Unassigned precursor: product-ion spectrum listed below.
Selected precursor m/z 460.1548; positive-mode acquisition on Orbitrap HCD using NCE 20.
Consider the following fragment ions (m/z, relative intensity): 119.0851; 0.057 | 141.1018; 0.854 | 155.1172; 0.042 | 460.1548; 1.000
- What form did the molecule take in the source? [M+H]+
- Which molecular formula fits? C22H23ClFN5O3
- Top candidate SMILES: COc1cc2ncnc(Nc3cccc(Cl)c3F)c2cc1OC(=O)N1CCN(C)CC1C
